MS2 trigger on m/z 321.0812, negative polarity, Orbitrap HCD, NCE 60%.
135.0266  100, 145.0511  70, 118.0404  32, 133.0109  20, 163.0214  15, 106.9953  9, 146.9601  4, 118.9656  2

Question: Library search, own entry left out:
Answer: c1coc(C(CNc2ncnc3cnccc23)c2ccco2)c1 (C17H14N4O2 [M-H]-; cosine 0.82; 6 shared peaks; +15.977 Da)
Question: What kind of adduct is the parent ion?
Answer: [M-H]-
Question: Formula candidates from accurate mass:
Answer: C17H14N4OS (-1.1 ppm), C11H17Cl2FN6 (+2.8 ppm), C12H17F2N2O4P (-2.9 ppm), C16H18O5S (+3.0 ppm), C13H17ClF2N2O3 (-3.4 ppm); 34 CHNOPSFCl formulas within 5 ppm
Question: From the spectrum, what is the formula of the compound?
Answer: C17H14N4OS
Question: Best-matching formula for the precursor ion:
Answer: C17H13N4OS-
Question: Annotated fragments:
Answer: 163.0214 C9H7OS-; 145.0511 C7H5N4-; 135.0266 C8H7S-; 133.0109 C8H5S-; 106.9953 C6H3S-
Question: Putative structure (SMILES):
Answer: c1coc(C(CNc2ncnc3ncccc23)c2ccsc2)c1
